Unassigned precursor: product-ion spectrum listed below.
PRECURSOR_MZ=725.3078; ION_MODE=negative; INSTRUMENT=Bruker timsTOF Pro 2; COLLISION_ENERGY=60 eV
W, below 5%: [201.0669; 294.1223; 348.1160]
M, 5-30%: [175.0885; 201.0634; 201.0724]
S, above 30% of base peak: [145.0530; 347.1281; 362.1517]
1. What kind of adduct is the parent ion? [2M-H]-
2. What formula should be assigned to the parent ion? C42H41N6O6-
3. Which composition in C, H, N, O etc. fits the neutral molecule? C21H21N3O3
4. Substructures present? amide, methoxy, benzene ring, indole
5. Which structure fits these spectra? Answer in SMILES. COc1ccc2[nH]cc(CC(=O)Nc3cccc(NC(=O)C4CC4)c3)c2c1
